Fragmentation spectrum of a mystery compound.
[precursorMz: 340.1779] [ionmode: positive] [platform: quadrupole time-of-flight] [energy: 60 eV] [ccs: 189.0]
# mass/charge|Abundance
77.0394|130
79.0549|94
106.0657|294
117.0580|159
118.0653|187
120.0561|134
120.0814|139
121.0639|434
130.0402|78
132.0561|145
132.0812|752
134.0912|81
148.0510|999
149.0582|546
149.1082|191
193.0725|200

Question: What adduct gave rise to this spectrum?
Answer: [M+H]+
Question: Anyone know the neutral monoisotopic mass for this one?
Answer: 339.1695
Question: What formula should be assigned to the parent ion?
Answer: C18H22N5O2+
Question: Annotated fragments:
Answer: 193.0725 C8H9N4O2+; 149.1082 C9H13N2+; 148.0510 C7H6N3O+; 132.0812 C9H10N+; 118.0653 C8H8N+
Question: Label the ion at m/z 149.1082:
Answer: C9H13N2+
Question: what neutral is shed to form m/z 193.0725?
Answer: C10H13N
Question: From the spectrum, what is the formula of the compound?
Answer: C18H21N5O2
Question: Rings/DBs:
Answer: 11
Question: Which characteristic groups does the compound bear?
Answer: amide; pyridine; imidazole
Question: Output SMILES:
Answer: Cn1cnc2[nH]c(=O)cc(C(=O)NCc3cnccc3C(C)(C)C)c21
